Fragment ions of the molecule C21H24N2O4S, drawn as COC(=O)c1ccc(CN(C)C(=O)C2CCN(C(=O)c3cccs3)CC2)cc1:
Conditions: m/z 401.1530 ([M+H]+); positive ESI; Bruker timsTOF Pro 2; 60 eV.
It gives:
strong (>30%): 110.9902
medium (5-30%): 121.0652 149.0602
weak (<5%): 82.9949 112.9863 119.0734
Collision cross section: 179.7
